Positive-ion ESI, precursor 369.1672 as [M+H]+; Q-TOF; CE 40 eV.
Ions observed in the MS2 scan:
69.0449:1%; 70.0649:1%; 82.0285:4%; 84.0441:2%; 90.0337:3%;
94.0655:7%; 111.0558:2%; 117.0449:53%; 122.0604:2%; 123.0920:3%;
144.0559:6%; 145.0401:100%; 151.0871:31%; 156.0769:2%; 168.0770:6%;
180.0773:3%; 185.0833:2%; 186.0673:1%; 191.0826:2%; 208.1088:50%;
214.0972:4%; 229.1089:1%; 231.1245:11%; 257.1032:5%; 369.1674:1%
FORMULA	C18H20N6O3
SMILES	c1(C(=O)NC2CCN(c3cc(=O)n(C)c(=O)n3C)C2)cc2cccn2cn1
